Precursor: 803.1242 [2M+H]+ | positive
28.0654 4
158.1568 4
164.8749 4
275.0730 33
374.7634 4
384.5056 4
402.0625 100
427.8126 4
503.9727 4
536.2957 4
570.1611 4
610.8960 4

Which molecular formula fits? C15H11F4N5O2S. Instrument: Bruker timsTOF Pro 2. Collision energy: 40 eV. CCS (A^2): 261.2.
